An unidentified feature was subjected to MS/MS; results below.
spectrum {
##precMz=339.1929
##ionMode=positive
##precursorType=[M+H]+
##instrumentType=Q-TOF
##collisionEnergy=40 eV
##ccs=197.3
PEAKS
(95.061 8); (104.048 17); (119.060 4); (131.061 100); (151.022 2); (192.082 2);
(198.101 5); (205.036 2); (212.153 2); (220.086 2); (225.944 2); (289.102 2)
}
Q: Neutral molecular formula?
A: C18H22N6O
Q: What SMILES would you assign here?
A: CN1C(=O)CCC(NCc2cnn3ccccc23)C1c1ccnn1C
